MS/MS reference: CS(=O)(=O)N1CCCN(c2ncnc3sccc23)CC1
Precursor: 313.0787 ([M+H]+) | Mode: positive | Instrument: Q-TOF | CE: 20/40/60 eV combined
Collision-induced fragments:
313.079	100.0 = C12H17N4O2S2+
233.086	3.4 = C11H13N4S+
206.074	6.4 = C10H12N3S+
192.059	4.0 = C9H10N3S+
179.051	22.8
178.044	9.4 = C8H8N3S+
176.029	2.7 = C8H6N3S+
164.028	35.2 = C7H6N3S+
152.028	5.5 = C6H6N3S+
151.028	5.8
150.025	2.0
136.009	11.5 = C6H4N2S+
135.001	2.1 = C6H3N2S+
